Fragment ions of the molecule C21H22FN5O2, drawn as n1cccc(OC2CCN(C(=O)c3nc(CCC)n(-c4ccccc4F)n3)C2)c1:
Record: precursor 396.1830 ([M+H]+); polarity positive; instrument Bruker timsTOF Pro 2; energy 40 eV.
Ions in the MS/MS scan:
High | 232.0889
Mid | 96.0450,135.0359,250.0996,301.1466
Low | 163.0309,206.1099
Collision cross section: 194.3
